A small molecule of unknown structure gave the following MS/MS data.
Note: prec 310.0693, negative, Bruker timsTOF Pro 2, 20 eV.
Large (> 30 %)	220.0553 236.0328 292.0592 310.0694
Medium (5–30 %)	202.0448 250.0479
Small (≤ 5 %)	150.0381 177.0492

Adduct [M-H]- -> M = 310.0693 + 1.0073 = 311.0766 Da
61 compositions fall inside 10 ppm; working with C13H17N3O2S2 (+1.1 ppm; RDBE 7).
How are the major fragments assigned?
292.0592 C13H14N3OS2-, loss of water (H2O)
250.0479 C11H12N3S2-, loss of C2H4O2
236.0328 C10H10N3S2-, loss of C3H6O2
202.0448 C10H8N3S-, loss of C3H8O2S
Structural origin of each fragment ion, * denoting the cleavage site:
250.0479 *CSc1nc(N)c2c3c(sc2n1)CCCC3
236.0328 *Sc1nc(N)c2c3c(sc2n1)CCCC3
202.0448 *c1nc(N)c2c3c(sc2n1)CCCC3
The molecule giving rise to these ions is n1c(SCC(O)CO)nc(N)c2c3c(sc12)CCCC3 (C13H17N3O2S2).
